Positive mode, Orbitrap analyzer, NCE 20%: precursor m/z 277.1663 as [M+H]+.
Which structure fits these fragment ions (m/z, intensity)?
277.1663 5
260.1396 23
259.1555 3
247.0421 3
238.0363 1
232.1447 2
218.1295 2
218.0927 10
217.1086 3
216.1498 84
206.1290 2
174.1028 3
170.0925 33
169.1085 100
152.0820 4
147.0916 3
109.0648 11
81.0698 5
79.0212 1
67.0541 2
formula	C14H20N4O2
rdbe	7
groups	amide, pyrazole, alkyne
smiles	CC#CCCCC(=O)Nc1c(C(N)=O)n[nH]c1C(C)C
